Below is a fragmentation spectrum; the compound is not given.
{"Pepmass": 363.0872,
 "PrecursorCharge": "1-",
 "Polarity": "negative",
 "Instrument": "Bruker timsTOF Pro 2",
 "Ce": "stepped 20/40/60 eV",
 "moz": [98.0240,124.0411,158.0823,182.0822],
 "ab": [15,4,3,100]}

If [M-H]- is correct, the neutral compound is 363.0872 + 1.0073 = 364.0945 Da.
Of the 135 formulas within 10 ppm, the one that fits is C16H17ClN4O4 (+1.8 ppm, RDBE 10).
Which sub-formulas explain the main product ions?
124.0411 C6H6NO2-, loss of C10H10ClN3O2
98.0240 C4H4NO2-, loss of C12H12ClN3O2
Substructure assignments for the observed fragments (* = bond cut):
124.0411 *C(=O)N(*)C1CCOCC1
Everything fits O=C(O)CN(C(=O)c1cn(-c2ccccc2Cl)nn1)C1CCOCC1, a C16H17ClN4O4 molecule.
